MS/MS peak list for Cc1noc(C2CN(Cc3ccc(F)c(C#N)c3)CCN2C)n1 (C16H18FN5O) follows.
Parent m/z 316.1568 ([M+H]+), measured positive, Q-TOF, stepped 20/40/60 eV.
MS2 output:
large: m/z 134.0403 [C8H5FN+]; 232.1252 [C13H15FN3+]
medium: m/z 98.0844 [C5H10N2+]; 107.0295 [C7H4F+]; 189.0826 [C11H10FN2+]
